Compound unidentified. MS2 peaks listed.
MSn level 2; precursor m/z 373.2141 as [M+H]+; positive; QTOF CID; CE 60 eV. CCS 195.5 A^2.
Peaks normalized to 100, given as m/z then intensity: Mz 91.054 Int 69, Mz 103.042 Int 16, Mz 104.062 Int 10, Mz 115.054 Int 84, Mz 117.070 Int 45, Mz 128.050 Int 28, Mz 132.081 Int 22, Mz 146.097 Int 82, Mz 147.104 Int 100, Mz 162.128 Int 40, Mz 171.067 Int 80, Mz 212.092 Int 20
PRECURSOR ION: C22H25N6+
FORMULA: C22H24N6
RDBE: 14
GROUPS: tertiary amine, aniline nitrogen, benzene ring, pyrimidine
SMILES: c1ccccc1-c1cc(NC(C)C(c2ccccc2)N(C)C)n2ncnc2n1
